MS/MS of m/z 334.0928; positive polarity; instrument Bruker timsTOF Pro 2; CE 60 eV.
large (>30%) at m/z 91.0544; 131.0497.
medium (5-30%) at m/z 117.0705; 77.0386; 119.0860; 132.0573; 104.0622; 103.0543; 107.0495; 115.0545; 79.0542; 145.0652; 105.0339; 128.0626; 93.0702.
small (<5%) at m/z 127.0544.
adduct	[M+H]+
neutral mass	333.0846
formula	C14H17F2NO4S
diagnostic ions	91.0544 = benzyl/tropylium, 77.0386 = phenyl
smiles	C1(OC(F)F)CN(S(=O)(=O)c2cccc3c2OC(C)(C)C3)C1
